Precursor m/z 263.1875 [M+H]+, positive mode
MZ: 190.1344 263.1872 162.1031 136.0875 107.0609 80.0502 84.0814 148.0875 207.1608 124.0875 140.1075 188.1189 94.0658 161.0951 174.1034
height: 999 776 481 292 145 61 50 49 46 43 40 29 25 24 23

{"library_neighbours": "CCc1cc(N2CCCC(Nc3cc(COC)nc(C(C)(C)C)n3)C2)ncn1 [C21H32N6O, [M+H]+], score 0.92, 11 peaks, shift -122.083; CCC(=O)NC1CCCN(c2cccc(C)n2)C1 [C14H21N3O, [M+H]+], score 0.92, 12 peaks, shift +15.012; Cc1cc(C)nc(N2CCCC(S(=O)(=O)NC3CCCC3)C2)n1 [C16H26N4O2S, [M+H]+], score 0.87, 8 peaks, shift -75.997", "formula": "C14H22N4O", "rdbe": "6", "groups": "amide; piperidine; pyrimidine", "smiles": "CCC(=O)NC1CCCN(c2ncc(C)c(C)n2)C1", "instrument": "Bruker timsTOF Pro 2", "collision_energy": "20/40/60 eV combined"}
